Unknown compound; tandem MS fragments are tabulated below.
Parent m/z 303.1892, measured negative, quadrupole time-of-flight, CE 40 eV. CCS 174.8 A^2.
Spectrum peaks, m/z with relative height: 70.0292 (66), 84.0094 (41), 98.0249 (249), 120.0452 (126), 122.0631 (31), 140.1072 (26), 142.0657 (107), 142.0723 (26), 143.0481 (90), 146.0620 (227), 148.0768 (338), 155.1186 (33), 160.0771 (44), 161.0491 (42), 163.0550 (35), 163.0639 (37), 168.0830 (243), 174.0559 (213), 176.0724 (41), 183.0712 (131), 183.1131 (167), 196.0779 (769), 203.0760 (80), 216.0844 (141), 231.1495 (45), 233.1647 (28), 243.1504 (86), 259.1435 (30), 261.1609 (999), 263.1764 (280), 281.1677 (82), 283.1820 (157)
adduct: [M-H]-
formula: C15H26F2N2O2
smiles: O=C(NC(CO)CN1CCCCC1)C1CCC(F)(F)CC1
